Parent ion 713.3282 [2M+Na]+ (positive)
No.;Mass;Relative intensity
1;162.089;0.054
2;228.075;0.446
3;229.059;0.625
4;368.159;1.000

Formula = C18H23N3O4
Smiles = Cn1c(=O)n(CC(=O)NC2(C)CCCCC2C(=O)O)c2ccccc21
Instrument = Bruker timsTOF Pro 2
Collision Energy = 60 eV
Ccs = 254.7
